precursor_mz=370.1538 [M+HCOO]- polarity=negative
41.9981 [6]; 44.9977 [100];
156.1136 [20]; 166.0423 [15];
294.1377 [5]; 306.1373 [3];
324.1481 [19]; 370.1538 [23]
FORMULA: C16H24ClN3O2
SMILES: c1(C(CO)CNC(=O)NCC2CCCC2N)ccc(Cl)cc1
INSTRUMENT: Orbitrap ID-X
COLLISION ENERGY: NCE 15/20/60 merged
